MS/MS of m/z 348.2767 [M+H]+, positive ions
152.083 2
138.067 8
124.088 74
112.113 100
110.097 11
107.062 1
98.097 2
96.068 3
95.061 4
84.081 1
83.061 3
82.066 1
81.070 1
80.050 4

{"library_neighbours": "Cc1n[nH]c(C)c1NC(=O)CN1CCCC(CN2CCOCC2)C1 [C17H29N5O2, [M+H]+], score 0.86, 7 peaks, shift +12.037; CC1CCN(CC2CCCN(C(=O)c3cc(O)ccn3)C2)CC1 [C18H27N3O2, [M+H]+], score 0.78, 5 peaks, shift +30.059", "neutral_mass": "347.2685", "candidate_formulas": "C16H34FN5O2 (-0.7 ppm), C17H38N3O2P (-2.1 ppm), C19H33N5O (+2.6 ppm), C18H38ClN3O (-2.6 ppm), C19H41NS2 (+4.0 ppm); 7 CHNOPSFCl formulas within 10 ppm", "formula": "C19H33N5O", "fragments": "138.067 C6H8N3O+, 124.088 C6H10N3+, 112.113 C7H14N+, 110.097 C7H12N+, 95.061 C5H7N2+", "rdbe": "6", "smiles": "Cc1cc(NC(=O)CN2CCCC(CN3CCCCCC3)C2)n(C)n1", "instrument": "Bruker timsTOF Pro 2", "collision_energy": "60 eV"}
